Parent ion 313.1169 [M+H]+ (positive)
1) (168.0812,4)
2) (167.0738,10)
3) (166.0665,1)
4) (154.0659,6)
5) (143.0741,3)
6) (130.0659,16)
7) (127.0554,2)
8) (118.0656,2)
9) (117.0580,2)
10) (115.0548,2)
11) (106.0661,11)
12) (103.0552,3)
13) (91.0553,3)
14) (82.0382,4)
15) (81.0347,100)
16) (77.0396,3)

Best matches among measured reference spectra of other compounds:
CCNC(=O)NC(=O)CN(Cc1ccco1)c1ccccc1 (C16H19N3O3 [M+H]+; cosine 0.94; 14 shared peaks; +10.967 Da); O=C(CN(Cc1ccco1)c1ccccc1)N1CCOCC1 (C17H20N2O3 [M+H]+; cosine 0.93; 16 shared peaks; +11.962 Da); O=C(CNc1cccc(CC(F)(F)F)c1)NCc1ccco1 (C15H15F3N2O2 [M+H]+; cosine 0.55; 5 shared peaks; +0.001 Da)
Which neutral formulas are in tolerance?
C10H18F6N2S (+0.4 ppm), C13H20F3O3P (-1.9 ppm), C15H15F3N2O2 (+3.4 ppm), C18H14F2N2O (+7.1 ppm); 53 CHNOPSFCl formulas within 10 ppm
What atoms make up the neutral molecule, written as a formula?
C15H15F3N2O2
Precursor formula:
C15H16F3N2O2+
Product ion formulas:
168.0812 C12H10N+
Structure, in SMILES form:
O=C(CN(Cc1ccco1)c1ccccc1)NCC(F)(F)F
MS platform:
Bruker timsTOF Pro 2
CE:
60 eV
CCS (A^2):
165.8
